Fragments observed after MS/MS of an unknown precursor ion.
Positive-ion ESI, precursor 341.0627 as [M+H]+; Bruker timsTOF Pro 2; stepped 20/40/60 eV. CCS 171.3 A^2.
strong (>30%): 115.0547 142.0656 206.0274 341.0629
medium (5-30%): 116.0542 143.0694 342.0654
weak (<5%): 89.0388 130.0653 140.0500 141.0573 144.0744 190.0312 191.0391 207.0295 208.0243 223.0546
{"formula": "C14H16N2O4S2", "smiles": "Cc1cnc2c(S(=O)(=O)NC3CCS(=O)(=O)C3)cccc2c1"}
